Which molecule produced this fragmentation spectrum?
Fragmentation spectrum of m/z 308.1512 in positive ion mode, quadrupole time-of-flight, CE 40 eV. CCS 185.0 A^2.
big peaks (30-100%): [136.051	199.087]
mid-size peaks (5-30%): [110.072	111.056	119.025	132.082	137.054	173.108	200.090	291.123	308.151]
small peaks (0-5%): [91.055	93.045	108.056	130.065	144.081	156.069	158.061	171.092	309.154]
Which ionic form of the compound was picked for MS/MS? [M+H]+. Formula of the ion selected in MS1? C17H18N5O+. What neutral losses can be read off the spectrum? H3N (ammonia) to 291.123. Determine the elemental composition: C17H17N5O. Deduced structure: Cc1ccccc1-n1ncc(C(=O)Nc2ccc(N)nc2)c1C. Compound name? N-(6-aminopyridin-3-yl)-5-methyl-1-(2-methylphenyl)-1H-pyrazole-4-carboxamide.
